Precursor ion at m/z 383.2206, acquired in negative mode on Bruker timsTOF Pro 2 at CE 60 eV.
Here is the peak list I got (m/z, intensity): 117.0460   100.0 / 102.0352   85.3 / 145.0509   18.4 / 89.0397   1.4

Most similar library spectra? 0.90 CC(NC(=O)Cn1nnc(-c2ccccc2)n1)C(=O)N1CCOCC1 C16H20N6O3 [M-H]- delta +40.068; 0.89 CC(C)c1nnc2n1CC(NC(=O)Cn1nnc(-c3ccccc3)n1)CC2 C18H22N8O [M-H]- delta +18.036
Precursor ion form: [M-H]-
What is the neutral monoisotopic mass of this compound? 384.2274
Give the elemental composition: C20H28N6O2
For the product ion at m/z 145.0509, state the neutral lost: C13H22N2O2
Output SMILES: CC(NC(=O)Cn1nnc(-c2ccccc2)n1)C1(N2CCOCC2)CCCC1
Name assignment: N-{1-[1-(morpholin-4-yl)cyclopentyl]ethyl}-2-(5-phenyl-2H-1,2,3,4-tetrazol-2-yl)acetamide
